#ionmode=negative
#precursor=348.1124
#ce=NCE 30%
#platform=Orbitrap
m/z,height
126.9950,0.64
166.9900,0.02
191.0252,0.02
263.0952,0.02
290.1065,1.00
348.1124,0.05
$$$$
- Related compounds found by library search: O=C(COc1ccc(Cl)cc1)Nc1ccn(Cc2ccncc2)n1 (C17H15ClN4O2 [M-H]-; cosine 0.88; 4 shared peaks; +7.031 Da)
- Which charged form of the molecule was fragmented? [M-H]-
- Mass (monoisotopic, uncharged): 349.1193
- Possible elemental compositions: C17H20ClN3O3 (+1.0 ppm), C16H20N3O4P (+1.5 ppm), C13H13F2N9O (-4.1 ppm); 36 CHNOPSFCl formulas within 5 ppm
- Best-fit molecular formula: C17H20ClN3O3
- Product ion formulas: 290.1065 C15H17ClN3O-; 126.9950 C6H4ClO-
- Loss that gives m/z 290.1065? C2H2O2
- Structure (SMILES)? O1CCC(Cn2cc(NC(=O)COc3ccc(Cl)cc3)cn2)CC1
